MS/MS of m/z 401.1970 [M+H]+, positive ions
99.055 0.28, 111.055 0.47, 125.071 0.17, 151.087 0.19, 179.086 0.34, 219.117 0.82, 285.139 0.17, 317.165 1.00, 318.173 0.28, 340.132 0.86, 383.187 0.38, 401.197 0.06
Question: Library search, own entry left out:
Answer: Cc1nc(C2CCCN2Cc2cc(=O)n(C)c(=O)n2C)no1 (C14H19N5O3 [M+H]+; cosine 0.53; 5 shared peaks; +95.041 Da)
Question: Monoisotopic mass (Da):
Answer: 400.1899
Question: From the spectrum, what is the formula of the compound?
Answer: C24H24N4O2
Question: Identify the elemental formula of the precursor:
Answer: C24H25N4O2+
Question: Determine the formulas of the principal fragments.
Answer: 340.132 C23H18NO2+; 317.165 C21H21N2O+; 219.117 C17H15+
Question: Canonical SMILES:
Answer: c1ccccc1-c1cc(CO)cc(C2(C(C)C)C(C#N)=C(N)Oc3n[nH]c(C)c32)c1
Question: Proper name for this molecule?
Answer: SHIN1
Question: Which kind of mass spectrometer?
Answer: Orbitrap ID-X
Question: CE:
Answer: NCE 30%
